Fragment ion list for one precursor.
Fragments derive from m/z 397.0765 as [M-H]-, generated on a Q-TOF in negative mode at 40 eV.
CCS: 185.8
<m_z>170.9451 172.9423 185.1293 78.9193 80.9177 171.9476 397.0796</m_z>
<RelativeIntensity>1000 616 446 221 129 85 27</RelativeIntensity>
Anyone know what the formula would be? C17H23BrN2O4. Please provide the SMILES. CN(CC(=O)O)C1CCCN(C(=O)COc2cccc(Br)c2)CC1. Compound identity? 2-({1-[2-(3-bromophenoxy)acetyl]azepan-4-yl}(methyl)amino)acetic acid.
